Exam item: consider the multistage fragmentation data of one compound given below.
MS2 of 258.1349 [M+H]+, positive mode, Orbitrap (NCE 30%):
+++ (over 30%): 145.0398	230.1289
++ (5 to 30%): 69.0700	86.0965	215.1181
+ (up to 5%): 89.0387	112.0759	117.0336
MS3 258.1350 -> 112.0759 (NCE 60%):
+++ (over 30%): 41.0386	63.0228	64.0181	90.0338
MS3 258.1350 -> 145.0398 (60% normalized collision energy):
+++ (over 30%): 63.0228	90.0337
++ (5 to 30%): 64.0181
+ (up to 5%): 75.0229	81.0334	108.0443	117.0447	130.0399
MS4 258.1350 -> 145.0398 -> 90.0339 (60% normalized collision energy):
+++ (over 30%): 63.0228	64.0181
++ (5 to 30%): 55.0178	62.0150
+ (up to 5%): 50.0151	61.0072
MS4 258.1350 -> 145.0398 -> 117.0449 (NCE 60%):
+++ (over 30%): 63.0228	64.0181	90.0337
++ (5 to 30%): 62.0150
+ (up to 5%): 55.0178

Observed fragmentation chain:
C13H16N5O+ -(C7H6N4)-> C6H10NO+
Which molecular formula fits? C13H15N5O. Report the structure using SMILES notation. CC1CCCN1C(=O)c1ccc(-c2nn[nH]n2)cc1.
